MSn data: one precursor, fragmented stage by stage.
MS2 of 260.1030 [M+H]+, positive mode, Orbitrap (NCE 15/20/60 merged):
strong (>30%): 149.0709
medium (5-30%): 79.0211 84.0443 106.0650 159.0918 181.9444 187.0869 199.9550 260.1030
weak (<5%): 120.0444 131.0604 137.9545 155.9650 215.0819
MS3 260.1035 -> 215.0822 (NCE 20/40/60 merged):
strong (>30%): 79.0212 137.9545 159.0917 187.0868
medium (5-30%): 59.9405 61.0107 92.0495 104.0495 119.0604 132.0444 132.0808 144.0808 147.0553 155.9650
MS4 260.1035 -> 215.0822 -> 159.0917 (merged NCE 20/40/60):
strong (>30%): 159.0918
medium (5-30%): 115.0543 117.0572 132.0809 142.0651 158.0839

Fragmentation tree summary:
C13H14N3O3+ -(CH3NO)-> C12H11N2O2+ -(C2O2)-> C10H11N2+
Formula: C13H13N3O3
Class: Organoheterocyclic compounds > Isoindoles and derivatives > Isoindolines
Smiles: Nc1cccc2c1CN(C1CCC(=O)NC1=O)C2=O
Name: Lenalidomide
